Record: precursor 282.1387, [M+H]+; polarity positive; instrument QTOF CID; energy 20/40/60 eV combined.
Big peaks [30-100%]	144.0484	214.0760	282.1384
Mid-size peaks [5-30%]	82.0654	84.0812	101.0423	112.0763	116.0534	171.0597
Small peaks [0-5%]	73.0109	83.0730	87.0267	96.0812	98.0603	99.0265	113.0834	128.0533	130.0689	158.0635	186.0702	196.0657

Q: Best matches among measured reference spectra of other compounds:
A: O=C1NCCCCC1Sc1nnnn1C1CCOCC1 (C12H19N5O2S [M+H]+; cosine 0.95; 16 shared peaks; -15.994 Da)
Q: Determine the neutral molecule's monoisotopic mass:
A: 281.1310
Q: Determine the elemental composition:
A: C12H19N5OS
Q: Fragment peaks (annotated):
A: 214.0760 C7H12N5OS+; 144.0484 C6H10NOS+; 116.0534 C5H10NS+
Q: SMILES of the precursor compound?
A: O=C1NCCCCC1Sc1nnnn1C1CCCC1
